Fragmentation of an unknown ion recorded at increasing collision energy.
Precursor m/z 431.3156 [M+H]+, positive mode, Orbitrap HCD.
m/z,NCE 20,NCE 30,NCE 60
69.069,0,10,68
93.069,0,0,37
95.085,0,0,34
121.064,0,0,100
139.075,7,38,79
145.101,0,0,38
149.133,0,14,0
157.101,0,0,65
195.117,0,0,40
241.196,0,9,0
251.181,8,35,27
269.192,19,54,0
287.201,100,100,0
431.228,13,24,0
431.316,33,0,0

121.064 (C8H9O+) becomes the base peak at high energy, while 287.201 (C19H27O2+) holds that role at low energy.
{"fragments": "287.201 C19H27O2+; 269.192 C19H25O+; 251.181 C19H23+; 195.117 C15H15+; 157.101 C12H13+; 149.133 C11H17+; 145.101 C11H13+; 139.075 C8H11O2+", "formula": "C27H42O4", "class": "Lipids and lipid-like molecules > Prenol lipids", "smiles": "CC1CCC2(OC1)OC1CC3C4CC=C5CC(O)CC(O)C5(C)C4CCC3(C)C1C2C", "name": "(25RS)-Ruscogenin"}
